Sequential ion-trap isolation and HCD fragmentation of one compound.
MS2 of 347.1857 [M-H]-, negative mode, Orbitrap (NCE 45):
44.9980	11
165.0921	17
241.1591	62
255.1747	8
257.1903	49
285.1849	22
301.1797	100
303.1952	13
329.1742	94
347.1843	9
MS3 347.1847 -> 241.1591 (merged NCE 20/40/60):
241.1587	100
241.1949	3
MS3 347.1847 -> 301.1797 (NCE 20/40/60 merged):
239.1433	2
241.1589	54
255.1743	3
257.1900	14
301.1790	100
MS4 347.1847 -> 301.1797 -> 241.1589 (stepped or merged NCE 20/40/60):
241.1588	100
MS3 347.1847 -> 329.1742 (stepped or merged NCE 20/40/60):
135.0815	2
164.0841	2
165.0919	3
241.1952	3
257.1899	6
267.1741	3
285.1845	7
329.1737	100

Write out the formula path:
C20H27O5- -(C3H6O4)-> C17H21O-
C20H27O5- -(CH2O2)-> C19H25O3- -(C2H4O2)-> C17H21O-
C20H27O5- -(H2O)-> C20H25O4-
1. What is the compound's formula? C20H28O5
2. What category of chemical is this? Lipids and lipid-like molecules > Prenol lipids > Terpene lactones
3. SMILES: CC1(C2CCC3CC2(C(=O)O)CC3=C)CCCC2(C)C(=O)OC(O)C21
